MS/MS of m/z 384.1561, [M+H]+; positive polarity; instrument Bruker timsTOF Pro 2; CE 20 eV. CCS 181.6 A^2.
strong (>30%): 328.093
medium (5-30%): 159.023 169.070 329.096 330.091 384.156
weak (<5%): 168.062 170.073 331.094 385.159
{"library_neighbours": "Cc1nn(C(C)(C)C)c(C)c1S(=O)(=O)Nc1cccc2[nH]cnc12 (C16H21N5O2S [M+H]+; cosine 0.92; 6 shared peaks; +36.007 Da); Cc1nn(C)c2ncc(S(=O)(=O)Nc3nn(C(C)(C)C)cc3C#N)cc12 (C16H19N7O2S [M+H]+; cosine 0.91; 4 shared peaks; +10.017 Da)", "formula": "C18H23F2N3O2S", "precursor_ion": "C18H24F2N3O2S+", "fragments": "328.093 C14H16F2N3O2S+, 168.062 C9H8F2N+", "smiles": "Cc1nn(C(C)(C)C)c(C)c1S(=O)(=O)N1CCCc2ccc(F)c(F)c21", "name": "1-[(1-tert-butyl-3,5-dimethyl-1H-pyrazol-4-yl)sulfonyl]-7,8-difluoro-1,2,3,4-tetrahydroquinoline"}
